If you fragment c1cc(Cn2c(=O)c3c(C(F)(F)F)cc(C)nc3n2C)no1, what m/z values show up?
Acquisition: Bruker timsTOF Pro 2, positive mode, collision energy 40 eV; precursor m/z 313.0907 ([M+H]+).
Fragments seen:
+++ [30-100%]	160.038	189.064	211.055	231.062
++ [5-30%]	82.029 [C4H4NO+]	83.037	162.052	188.032	190.048	216.075 [C9H9F3N3+]	217.046	217.060	224.064 [C10H8F2N3O+]	230.053 [C9H7F3N3O+]	244.069 [C10H9F3N3O+]
+ [0-5%]	169.034	175.062	196.069	210.047 [C9H6F2N3O+]	225.075 [C12H9N4O+]
